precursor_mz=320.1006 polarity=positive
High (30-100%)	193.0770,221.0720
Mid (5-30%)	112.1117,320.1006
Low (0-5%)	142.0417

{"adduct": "[M+H]+", "formula": "C13H13F4N3O2", "precursor_ion": "C13H14F4N3O2+", "fragments": "221.0720 C11H10FN2O2+; 193.0770 C10H10FN2O+", "smiles": "O=C(CN1CCN(c2ccc(F)cc2)C1=O)NCC(F)(F)F", "instrument": "Orbitrap ID-X", "collision_energy": "15% (normalized)"}
